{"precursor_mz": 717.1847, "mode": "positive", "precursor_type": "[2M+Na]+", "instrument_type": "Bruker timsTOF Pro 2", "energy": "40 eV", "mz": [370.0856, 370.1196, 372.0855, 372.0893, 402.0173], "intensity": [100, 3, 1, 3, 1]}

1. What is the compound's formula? C15H16F3NO5
